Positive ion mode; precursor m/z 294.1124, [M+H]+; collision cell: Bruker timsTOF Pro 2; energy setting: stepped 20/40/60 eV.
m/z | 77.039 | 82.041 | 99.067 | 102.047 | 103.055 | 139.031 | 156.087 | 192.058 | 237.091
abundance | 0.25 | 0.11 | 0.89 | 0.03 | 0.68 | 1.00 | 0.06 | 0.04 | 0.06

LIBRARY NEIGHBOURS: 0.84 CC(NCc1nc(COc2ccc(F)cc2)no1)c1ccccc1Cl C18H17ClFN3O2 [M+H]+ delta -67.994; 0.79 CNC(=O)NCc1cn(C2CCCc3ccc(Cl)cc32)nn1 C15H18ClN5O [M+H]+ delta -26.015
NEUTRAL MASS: 293.1043
CANDIDATE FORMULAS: C10H17ClFN5O2 (-1.2 ppm), C13H16ClN5O (+2.7 ppm), C10H19F4NO2S (-7.3 ppm), C14H11N7O (+8.9 ppm); 33 CHNOPSFCl formulas within 10 ppm
FORMULA: C13H16ClN5O
FRAGMENTS: 139.031 C8H8Cl+, 103.055 C8H7+, 99.067 C3H7N4+
SMILES: CNC(=O)NCc1cn(C(C)c2ccc(Cl)cc2)nn1
